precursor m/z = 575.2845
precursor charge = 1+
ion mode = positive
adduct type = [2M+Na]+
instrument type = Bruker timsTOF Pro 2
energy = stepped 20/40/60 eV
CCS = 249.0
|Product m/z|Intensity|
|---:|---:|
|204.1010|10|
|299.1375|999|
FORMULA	C15H20N2O3
GROUPS	amide; pyridine; pyrrolidine
SMILES	CC1CCC(C(=O)N2CCC(Oc3ccccn3)C2)O1
